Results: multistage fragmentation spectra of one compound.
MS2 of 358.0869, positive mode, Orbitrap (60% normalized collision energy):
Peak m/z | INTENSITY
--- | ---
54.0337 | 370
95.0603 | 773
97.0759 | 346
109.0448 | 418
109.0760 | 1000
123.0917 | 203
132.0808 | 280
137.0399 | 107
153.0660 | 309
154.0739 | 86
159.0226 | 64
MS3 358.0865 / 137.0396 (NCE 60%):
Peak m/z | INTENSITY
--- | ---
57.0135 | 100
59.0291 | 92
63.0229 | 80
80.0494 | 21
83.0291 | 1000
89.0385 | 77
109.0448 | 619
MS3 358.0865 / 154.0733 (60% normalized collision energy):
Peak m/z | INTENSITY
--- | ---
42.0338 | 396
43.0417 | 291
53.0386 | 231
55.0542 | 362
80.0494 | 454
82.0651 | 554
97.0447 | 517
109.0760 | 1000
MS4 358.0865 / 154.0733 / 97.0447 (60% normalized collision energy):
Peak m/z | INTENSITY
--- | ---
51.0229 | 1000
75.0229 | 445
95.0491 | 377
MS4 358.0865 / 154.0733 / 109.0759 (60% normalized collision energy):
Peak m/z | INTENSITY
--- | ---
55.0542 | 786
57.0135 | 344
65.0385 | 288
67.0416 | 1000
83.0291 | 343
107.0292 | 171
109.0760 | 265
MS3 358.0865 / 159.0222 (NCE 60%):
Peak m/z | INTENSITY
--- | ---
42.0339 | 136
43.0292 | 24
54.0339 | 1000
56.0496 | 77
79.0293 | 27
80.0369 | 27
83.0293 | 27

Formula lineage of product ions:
C14H17FN3O5S+, minus C6H11N3O4S gives C8H6FO+
C14H17FN3O5S+, minus C9H10FNO3 gives C5H7N2O2S+
Adduct: [M+H]+
Formula: C14H16FN3O5S
Smiles: Cc1cnn(C)c1S(=O)(=O)NCC(Oc1ccc(F)cc1)C(=O)O
